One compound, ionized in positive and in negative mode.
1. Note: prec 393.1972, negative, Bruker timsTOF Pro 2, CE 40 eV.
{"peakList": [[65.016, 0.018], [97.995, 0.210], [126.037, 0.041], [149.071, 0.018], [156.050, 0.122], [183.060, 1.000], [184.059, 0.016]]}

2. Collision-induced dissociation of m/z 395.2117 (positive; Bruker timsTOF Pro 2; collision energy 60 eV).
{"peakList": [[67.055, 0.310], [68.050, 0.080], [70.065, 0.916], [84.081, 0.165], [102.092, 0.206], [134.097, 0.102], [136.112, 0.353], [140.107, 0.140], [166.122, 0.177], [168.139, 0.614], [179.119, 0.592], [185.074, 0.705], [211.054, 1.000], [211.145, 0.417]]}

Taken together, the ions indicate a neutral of 394.2045 from 393.1972 as [M-H]-, 394.2044 from 395.2117 as [M+H]+.
Molecular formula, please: C19H30N4O3S
MS2 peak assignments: from the [M-H]- precursor, 183.060 C8H11N2OS-; 156.050 C7H10NOS-; 126.037 C6H8NS-; 97.995 C3H2N2S-
Resolved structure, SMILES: COC1CCN(C2CCCC2NC(=O)Nc2ncc(C3CCOCC3)s2)C1
